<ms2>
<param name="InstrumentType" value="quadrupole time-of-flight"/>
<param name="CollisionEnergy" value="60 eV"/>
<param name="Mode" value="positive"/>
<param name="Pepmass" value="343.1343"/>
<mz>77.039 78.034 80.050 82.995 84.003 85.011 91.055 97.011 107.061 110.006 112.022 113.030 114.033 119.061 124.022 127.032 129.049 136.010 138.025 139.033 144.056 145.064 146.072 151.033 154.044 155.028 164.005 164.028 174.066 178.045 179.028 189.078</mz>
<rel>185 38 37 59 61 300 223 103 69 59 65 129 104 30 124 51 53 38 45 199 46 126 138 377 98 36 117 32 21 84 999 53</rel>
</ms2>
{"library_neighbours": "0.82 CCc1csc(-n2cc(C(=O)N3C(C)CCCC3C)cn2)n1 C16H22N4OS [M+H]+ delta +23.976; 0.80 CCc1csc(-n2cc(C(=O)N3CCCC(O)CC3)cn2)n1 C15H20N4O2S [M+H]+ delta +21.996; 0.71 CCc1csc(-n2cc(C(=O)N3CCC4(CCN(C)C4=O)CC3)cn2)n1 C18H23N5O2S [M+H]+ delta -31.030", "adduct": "[M+H]+", "candidate_formulas": "C16H18N6OS (+2.2 ppm), C9H20F5N4O2P (+7.7 ppm), C18H27ClS2 (+8.0 ppm); 72 CHNOPSFCl formulas within 10 ppm", "formula": "C16H18N6OS", "smiles": "C#CCCC1(CCNC(=O)c2cnn(-c3nc(CC)cs3)c2)N=N1"}
